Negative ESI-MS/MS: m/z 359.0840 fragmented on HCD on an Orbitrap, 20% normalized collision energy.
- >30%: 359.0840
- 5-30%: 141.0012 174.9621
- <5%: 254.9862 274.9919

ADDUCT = [M-H]-
NEUTRAL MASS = 360.0911
FORMULA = C15H21ClN2O4S
RDBE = 6
GROUPS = amide; alcohol; sulfonamide; benzene ring; aryl chloride
SMILES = C1CCC(O)(CNC(=O)C(C)NS(=O)(=O)c2ccc(Cl)cc2)C1
